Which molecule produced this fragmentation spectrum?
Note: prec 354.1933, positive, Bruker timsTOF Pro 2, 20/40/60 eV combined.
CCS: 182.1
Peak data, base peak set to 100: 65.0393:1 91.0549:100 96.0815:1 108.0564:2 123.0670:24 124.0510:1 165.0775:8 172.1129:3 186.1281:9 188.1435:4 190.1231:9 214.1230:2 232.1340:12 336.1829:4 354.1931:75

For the [M+H]+ case the neutral comes to 354.1933 - 1.0073 = 353.1860 Da.
Candidate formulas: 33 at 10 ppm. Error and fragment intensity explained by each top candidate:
C16H24FN5O3 -0.8 ppm, 100%
C10H25FN9O2P +2.1 ppm, 96%
C19H23N5O2 +2.4 ppm, 100%
C14H24ClN9 +4.8 ppm, 91%
C16H27N5O2S -7.1 ppm, 98%
Candidate C19H23N5O2 preferred (+2.4 ppm, RDBE 11); candidates such as C16H24FN5O3 achieve the same coverage only with more heteroatom kinds.
Main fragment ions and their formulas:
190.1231 C12H16NO+, loss of C7H8N4O
186.1281 C13H16N+, loss of C6H8N4O2
165.0775 C7H9N4O+, loss of C12H15NO
123.0670 C5H7N4+, loss of C14H17NO2
91.0549 C7H7+, loss of C12H17N5O2; benzyl/tropylium
Portions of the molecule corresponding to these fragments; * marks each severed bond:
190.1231 *C1(O)CCCN(Cc2ccccc2)C1
186.1281 *CC1(*)CCCN(Cc2ccccc2)C1
165.0775 *Cc1nc(-c2nccn2C)no1
91.0549 *Cc1ccccc1
Output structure C1CCN(Cc2ccccc2)CC1(O)Cc1nc(-c2nccn2C)no1, formula C19H23N5O2.
